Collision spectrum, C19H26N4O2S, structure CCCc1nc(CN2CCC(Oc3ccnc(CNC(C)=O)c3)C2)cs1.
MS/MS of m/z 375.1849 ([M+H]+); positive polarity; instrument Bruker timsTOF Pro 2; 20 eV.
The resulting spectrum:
30-100%:
209.111
5-30%:
140.053 / 211.108 / 375.186
0-5%:
167.082
CCS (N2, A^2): 188.6
